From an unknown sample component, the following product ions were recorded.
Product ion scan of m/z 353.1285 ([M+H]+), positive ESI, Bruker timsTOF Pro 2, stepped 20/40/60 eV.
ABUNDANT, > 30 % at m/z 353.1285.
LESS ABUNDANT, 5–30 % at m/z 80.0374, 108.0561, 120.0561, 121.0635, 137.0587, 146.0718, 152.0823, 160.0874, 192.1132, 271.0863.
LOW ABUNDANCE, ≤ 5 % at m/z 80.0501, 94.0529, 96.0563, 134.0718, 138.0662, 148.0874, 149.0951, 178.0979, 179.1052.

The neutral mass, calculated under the [M+H]+ assumption, is 353.1285 - 1.0073 = 352.1212 Da.
88 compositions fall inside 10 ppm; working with C15H20N4O4S (+2.0 ppm; RDBE 8).
With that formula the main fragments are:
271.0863 C10H15N4O3S+, loss of C5H6O
160.0874 C9H10N3+, loss of C6H11NO4S
152.0823 C7H10N3O+, loss of C8H11NO3S
146.0718 C8H8N3+, loss of C7H13NO4S
120.0561 C6H6N3+, loss of C9H15NO4S
108.0561 C5H6N3+, loss of C10H15NO4S
80.0374 C4H4N2+, loss of C11H17N2O4S
Compound: N-{[(2R,4R)-4-methoxy-1-(pyrimidin-4-yl)pyrrolidin-2-yl]methyl}-5-methylfuran-2-sulfonamide. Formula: C15H20N4O4S. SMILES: COC1CC(CNS(=O)(=O)c2ccc(C)o2)N(c2ccncn2)C1.
